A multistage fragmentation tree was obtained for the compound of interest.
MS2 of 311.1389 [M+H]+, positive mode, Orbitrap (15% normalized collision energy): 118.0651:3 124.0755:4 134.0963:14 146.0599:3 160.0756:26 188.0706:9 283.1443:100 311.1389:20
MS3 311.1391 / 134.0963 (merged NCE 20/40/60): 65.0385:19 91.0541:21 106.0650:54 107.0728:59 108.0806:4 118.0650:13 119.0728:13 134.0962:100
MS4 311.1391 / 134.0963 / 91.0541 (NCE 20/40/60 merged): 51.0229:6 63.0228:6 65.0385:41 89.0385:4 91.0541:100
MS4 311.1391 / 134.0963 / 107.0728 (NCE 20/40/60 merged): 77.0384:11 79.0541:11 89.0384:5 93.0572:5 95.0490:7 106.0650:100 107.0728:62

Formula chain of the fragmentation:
C18H19N2O3+, minus C9H7NO3 gives C9H12N+, minus C2H5N gives C7H7+
C18H19N2O3+, minus C9H7NO3 gives C9H12N+, minus C2H3 gives C7H9N+
formula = C18H18N2O3
smiles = COc1ccccc1N1C(=O)CC(Nc2ccc(C)cc2)C1=O
